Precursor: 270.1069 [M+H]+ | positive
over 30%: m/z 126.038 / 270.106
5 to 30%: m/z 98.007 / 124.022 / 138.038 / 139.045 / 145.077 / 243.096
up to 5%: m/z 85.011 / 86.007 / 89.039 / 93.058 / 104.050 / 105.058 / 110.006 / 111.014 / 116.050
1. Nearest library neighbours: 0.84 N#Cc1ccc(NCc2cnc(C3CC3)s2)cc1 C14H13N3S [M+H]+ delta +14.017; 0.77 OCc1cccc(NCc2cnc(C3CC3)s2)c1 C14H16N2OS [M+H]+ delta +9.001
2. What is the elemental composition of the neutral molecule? C15H15N3S
3. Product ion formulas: 145.077 C9H9N2+; 139.045 C7H9NS+; 138.038 C7H8NS+; 126.038 C6H8NS+; 98.007 C4H4NS+
4. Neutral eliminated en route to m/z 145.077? C6H7NS
5. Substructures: aniline nitrogen, nitrile, benzene ring, thiazole
6. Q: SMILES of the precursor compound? N#CCc1ccc(NCc2cnc(C3CC3)s2)cc1
7. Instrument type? Bruker timsTOF Pro 2
8. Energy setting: 20/40/60 eV combined
9. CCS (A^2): 161.8
